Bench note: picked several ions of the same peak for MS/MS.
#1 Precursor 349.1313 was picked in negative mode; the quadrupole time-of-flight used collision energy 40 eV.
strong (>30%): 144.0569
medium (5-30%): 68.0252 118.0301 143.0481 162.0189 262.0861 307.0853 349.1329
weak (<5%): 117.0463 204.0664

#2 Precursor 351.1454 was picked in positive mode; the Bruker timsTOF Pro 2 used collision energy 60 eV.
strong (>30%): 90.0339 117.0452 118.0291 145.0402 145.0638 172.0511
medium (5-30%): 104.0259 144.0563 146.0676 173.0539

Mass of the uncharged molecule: 350.1386 from 349.1313 as [M-H]-, 350.1381 from 351.1454 as [M+H]+.
FORMULA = C19H18N4O3
FRAGMENTS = from the [M+H]+ precursor, 172.0511 C9H6N3O+, 145.0638 C10H9O+, 144.0563 C8H6N3+, 118.0291 C7H4NO+, 90.0339 C6H4N+
SMILES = CCCOC(=O)c1ccc(NC(=O)c2ccc(-n3cncn3)cc2)cc1
